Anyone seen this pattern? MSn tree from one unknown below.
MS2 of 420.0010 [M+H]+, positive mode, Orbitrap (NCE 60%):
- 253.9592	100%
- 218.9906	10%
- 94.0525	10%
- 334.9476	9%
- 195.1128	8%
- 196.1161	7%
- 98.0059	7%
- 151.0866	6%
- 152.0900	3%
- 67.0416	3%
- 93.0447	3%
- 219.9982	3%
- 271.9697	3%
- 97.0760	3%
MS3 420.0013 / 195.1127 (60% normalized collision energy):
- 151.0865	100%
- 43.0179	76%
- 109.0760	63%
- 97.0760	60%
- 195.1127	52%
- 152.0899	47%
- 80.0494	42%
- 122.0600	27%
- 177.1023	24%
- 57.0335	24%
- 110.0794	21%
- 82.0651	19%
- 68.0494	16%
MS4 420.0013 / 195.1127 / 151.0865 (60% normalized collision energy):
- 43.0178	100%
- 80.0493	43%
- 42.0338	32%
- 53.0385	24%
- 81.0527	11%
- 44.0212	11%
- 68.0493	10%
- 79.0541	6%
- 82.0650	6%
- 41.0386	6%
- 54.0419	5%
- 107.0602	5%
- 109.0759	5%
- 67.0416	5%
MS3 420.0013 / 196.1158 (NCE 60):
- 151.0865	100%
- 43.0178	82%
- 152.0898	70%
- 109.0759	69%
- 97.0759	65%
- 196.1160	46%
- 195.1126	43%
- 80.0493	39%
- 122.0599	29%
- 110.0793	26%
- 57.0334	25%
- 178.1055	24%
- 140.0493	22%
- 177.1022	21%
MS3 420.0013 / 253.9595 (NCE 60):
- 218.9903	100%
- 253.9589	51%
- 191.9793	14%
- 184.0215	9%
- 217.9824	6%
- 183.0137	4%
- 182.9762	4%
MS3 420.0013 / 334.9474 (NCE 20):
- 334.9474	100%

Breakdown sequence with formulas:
C15H16Cl2N3O3S2+, minus C4H10N2O3S gives C11H6Cl2NS+
C15H16Cl2N3O3S2+, minus C4H7NO gives C11H9Cl2N2O2S2+
Question: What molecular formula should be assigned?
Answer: C15H15Cl2N3O3S2
Question: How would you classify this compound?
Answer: Aryl thioethers
Question: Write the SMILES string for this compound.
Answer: CCCNC(=O)NS(=O)(=O)c1cnccc1Sc1ccc(Cl)c(Cl)c1
